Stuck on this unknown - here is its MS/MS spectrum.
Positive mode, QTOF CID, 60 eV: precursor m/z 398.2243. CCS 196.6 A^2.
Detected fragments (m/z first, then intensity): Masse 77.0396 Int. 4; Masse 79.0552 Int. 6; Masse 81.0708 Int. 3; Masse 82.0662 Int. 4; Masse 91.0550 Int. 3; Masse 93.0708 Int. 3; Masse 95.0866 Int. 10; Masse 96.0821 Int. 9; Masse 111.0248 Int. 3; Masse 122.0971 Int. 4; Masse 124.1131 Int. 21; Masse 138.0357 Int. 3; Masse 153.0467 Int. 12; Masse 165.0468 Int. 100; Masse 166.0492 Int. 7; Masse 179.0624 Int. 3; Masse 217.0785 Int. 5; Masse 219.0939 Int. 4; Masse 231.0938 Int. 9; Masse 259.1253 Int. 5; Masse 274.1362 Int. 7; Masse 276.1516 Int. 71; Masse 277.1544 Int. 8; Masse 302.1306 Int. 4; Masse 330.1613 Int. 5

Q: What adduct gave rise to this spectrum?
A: [M+H]+
Q: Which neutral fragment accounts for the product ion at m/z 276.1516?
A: C8H10O
Q: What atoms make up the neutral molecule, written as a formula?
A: C23H28FN3O2
Q: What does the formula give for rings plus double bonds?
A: 11
Q: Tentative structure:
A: O=C(C1CC1C1CCC1)N1CCC2(CC1)CCN(c1nc3cc(F)ccc3o1)C2
